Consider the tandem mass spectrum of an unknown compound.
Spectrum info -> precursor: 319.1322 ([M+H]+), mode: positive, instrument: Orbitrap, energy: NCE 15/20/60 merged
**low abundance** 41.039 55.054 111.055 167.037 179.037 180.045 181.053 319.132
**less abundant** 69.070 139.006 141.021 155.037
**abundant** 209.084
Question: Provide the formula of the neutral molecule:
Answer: C16H19ClN4O
Question: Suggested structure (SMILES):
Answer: Cc1ccc(OCC2CCN(c3ccncc3Cl)CC2)nn1
